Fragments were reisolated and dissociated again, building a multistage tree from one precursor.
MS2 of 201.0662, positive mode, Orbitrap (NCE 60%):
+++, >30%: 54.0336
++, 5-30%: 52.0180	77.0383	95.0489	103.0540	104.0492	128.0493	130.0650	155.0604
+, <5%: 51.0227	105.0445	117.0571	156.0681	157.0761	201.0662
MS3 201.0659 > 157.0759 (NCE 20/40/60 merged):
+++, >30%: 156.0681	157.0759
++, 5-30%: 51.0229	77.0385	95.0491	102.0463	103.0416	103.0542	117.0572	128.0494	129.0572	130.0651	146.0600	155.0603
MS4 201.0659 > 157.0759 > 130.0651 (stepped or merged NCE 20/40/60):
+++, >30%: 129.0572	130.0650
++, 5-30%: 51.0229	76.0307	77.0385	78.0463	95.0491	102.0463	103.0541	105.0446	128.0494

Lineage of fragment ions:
C11H9N2O2+ -(CO2)-> C10H9N2+ -(CHN)-> C9H8N+
Adduct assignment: [M+H]+. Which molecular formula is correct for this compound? C11H8N2O2. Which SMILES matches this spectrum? O=C(O)c1cnnc(-c2ccccc2)c1.
